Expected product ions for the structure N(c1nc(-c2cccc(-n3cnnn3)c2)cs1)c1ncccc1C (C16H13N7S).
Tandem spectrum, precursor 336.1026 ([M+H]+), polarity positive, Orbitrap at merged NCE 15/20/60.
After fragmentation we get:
110.0596	6
136.0212	4
146.0709	5
148.0211	11
149.0290	42
163.0321	15
190.0433	14	C9H8N3S+
308.0966	100
